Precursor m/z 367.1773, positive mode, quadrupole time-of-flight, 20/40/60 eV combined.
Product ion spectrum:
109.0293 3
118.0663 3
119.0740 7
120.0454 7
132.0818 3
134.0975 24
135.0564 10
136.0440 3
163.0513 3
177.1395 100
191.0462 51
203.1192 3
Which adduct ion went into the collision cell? [M+H]+
Determine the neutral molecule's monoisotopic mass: 366.1692
Precursor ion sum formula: C20H23N4O3+
Fragmentation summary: 203.1192 C12H15N2O+; 191.0462 C9H7N2O3+; 177.1395 C11H17N2+; 135.0564 C7H7N2O+; 134.0975 C9H12N+; 120.0454 C7H6NO+; 119.0740 C8H9N+; 118.0663 C8H8N+
Formula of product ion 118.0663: C8H8N+
Name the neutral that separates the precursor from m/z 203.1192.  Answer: C8H8N2O2
What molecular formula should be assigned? C20H22N4O3
In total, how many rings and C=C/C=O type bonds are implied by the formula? 12
Moieties: aniline nitrogen, urea, benzene ring, piperazine, furan
Connectivity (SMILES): Cc1ccccc1N1CCN(C(=O)Nc2cc(-c3ccoc3C)on2)CC1
